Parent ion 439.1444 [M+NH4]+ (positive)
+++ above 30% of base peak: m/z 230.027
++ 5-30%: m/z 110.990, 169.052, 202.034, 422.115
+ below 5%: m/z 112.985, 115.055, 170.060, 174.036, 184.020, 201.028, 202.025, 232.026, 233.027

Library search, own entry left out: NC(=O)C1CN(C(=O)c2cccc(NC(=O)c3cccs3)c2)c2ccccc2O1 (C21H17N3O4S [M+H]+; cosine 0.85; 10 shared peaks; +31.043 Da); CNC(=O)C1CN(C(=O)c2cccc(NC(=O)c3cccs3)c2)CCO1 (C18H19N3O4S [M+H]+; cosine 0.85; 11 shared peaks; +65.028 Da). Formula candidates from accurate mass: C22H17ClFN5O (0.0 ppm), C22H19N3O4S (+2.2 ppm), C17H20ClN7O2S (+4.3 ppm), C15H21F5NO5P (+6.7 ppm); 209 CHNOPSFCl formulas within 10 ppm. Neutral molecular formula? C22H19N3O4S. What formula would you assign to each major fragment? 422.115 C22H20N3O4S+; 230.027 C12H8NO2S+; 110.990 C5H3OS+. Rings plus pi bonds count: 15. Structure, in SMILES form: CNC(=O)C1CN(C(=O)c2cccc(NC(=O)c3cccs3)c2)c2ccccc2O1. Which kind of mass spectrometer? Bruker timsTOF Pro 2. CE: 20/40/60 eV combined.
